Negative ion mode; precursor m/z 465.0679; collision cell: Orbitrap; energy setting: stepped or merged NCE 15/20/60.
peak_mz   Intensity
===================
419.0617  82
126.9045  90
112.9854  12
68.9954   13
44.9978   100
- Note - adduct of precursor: [M+HCOO]-
- Which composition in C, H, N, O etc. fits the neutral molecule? C19H21IN2O
- Major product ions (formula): 419.0617 C19H20IN2O-; 126.9045 I-
- Do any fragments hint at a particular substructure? 126.9045 = iodide
- Which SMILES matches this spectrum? C1CC(NC(=O)c2ccc(I)cc2)CCN1Cc1ccccc1
- What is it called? 4-IBP
